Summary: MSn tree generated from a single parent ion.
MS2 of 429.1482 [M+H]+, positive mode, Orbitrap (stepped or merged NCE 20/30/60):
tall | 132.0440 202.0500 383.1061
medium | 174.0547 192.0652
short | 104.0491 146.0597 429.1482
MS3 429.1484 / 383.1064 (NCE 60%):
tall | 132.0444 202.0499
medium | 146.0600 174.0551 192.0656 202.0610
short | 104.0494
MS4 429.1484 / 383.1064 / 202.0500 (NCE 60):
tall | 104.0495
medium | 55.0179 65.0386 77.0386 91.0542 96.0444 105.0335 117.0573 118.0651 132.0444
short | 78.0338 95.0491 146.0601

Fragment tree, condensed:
C22H25N2O5S+, minus C2H6O gives C20H19N2O4S+, minus C9H11NOS gives C11H8NO3+
Provide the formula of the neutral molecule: C22H24N2O5S. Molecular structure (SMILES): CCOC(=O)c1c(CC(C)C)csc1NC(=O)c1cccc(N2C(=O)CCC2=O)c1.
